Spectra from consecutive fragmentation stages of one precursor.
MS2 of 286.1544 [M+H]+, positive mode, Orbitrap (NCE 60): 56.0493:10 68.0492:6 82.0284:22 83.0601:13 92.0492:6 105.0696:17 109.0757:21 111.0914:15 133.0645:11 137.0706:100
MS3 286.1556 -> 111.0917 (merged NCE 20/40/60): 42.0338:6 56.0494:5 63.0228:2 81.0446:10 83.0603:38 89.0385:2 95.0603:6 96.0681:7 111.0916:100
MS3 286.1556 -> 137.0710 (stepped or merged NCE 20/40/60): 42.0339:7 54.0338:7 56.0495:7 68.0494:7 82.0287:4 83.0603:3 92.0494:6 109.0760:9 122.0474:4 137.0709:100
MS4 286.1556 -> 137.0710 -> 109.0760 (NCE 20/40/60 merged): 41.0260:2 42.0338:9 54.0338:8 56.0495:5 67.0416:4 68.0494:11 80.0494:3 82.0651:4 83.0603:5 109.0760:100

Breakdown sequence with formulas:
C16H20N3O2+ -(C10H9NO2)-> C6H11N2+
C16H20N3O2+ -(C9H11NO)-> C7H9N2O+ -(CO)-> C6H9N2+
Predicted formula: C16H19N3O2
Assigned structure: CCc1nn(C)cc1C(=O)NC1c2ccccc2CC1O
